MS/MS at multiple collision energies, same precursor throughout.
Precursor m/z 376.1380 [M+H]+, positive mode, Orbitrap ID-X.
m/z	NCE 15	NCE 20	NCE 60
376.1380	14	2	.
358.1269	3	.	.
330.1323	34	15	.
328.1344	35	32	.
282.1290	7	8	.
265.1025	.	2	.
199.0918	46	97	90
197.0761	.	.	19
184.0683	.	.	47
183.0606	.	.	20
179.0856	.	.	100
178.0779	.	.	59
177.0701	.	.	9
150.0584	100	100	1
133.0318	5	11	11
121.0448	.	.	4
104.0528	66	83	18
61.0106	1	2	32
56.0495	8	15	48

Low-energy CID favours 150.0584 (C5H12NO2S+), whereas high-energy CID favours 179.0856 (C14H11+).
- Annotate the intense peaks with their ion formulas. 330.1323 C19H21FNOS+; 328.1344 C19H19FNO3+; 199.0918 C14H12F+; 197.0761 C14H10F+; 184.0683 C13H9F+; 183.0606 C13H8F+; 179.0856 C14H11+; 178.0779 C14H10+
- State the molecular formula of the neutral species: C20H22FNO3S
- What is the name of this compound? Flurbiprofen L-methionine
- Elucidated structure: CSCCC(NC(=O)C(C)c1ccc(-c2ccccc2)c(F)c1)C(=O)O
